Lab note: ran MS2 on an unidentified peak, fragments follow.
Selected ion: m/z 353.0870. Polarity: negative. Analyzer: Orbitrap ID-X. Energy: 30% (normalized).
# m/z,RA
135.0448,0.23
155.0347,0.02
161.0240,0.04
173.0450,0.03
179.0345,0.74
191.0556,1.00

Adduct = [M-H]-
Neutral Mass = 354.0951
Formula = C16H18O9
Class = Alcohols and polyols
Np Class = Shikimates and Phenylpropanoids / Phenylpropanoids (C6-C3)
Smiles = O=C(C=Cc1ccc(O)c(O)c1)OC1CC(O)(C(=O)O)CC(O)C1O
